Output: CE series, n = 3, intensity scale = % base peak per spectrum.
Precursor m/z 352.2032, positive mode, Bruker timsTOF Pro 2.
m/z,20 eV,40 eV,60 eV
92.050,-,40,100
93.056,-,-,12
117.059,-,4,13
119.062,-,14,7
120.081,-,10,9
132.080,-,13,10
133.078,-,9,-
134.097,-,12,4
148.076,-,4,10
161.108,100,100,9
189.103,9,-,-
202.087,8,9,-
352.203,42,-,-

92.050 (C6H6N+) becomes the base peak at high energy, while 161.108 (C10H13N2+) holds that role at low energy.
- Give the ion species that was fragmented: [M+H]+
- Fragment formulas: 161.108 C10H13N2+, 134.097 C9H12N+, 132.080 C9H10N+, 120.081 C8H10N+, 119.062 C7H7N2+, 117.059 C8H7N+, 92.050 C6H6N+
- Chemical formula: C21H25N3O2
- Top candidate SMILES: COc1ccc2c(c1)CCCN2C(=O)CN(Cc1ccccn1)C1CC1
